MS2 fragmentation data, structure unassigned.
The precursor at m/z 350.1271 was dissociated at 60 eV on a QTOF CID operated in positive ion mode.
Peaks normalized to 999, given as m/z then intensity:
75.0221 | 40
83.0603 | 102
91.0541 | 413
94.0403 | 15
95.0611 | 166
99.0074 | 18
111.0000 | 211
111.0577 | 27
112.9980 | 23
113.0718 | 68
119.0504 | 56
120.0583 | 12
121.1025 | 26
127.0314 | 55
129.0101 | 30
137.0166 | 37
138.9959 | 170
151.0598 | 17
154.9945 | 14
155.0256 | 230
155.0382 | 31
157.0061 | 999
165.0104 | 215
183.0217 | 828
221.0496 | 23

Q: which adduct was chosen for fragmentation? [M+H]+. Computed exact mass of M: 349.1193. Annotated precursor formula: C17H21ClN3O3+. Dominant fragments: 183.0217 C9H8ClO2+; 165.0104 C9H6ClO+; 157.0061 C7H6ClO2+; 155.0256 C8H8ClO+; 138.9959 C7H4ClO+; 111.0000 C6H4Cl+; 95.0611 C5H7N2+; 91.0541 C7H7+. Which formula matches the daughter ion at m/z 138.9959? C7H4ClO+. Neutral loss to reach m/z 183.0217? C8H13N3O. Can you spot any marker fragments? 91.0541 = benzyl/tropylium. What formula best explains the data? C17H20ClN3O3. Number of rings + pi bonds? 9. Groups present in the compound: secondary amine; benzene ring; pyrazole; aryl chloride. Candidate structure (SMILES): Cn1nccc1C1OCCC1NCc1cc(Cl)c2c(c1)OCCO2.
